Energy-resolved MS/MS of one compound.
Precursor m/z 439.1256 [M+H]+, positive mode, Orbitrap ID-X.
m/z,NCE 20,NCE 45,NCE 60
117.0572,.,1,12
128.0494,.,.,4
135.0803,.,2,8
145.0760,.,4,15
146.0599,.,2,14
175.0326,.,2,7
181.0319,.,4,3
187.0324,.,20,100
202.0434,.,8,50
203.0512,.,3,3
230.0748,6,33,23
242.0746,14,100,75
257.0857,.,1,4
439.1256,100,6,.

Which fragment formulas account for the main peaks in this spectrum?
242.0746 C13H12N3S+, 230.0748 C12H12N3S+, 202.0434 C10H8N3S+
Which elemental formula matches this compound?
C22H22N4O2S2
Connectivity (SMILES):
CCc1nn2c(CNS(=O)(=O)c3ccc4c(c3)CCC4)c(-c3ccccc3)nc2s1
Name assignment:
N-({2-ETHYL-6-PHENYLIMIDAZO[2,1-B][1,3,4]THIADIAZOL-5-YL}METHYL)-2,3-DIHYDRO-1H-INDENE-5-SULFONAMIDE
